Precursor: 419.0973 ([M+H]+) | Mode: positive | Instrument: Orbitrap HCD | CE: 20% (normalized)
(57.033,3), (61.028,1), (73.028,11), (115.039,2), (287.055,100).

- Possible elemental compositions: C20H18O10 (+0.1 ppm), C23H19N2O2PS (-1.1 ppm), C18H24Cl2F4S (-2.8 ppm), C15H27ClO7S2 (+3.2 ppm); 130 CHNOPSFCl formulas within 5 ppm
- Predicted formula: C20H18O10
- Precursor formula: C20H19O10+
- Formula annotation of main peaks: 287.055 C15H11O6+, 73.028 C3H5O2+
- Predicted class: Phenylpropanoids and polyketides > Flavonoids > Flavonoid glycosides
- What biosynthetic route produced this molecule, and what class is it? Shikimates and Phenylpropanoids > Flavonoids
- Deduced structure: O=c1c(OC2OCC(O)C(O)C2O)c(-c2ccc(O)cc2)oc2cc(O)cc(O)c12
- Source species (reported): Rosa gallica, Rosa chinensis
